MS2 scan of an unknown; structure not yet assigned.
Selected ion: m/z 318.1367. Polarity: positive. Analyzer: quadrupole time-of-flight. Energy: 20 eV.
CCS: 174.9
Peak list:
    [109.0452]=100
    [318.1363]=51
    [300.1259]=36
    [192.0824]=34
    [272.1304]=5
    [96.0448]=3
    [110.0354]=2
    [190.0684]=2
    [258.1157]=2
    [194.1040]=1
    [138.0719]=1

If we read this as [M+H]+, the neutral should be 318.1367 - 1.0073 = 317.1294 Da.
Formula: C15H16FN5O2, +2.0 ppm, RDBE 10 (one of 43 candidates at 10 ppm).
Product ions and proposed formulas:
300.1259 C15H15FN5O+, loss of water (H2O)
272.1304 C14H15FN5+, loss of CH2O2
192.0824 C11H11FNO+, loss of C4H6N4O
109.0452 C7H6F+, loss of C8H11N5O2; fluorobenzyl
96.0448 C5H6NO+, loss of C10H11FN4O
The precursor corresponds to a C15H16FN5O2 species with structure Cn1ncc(C(=O)NC2CCN(Cc3ccc(F)cc3)C2=O)n1.
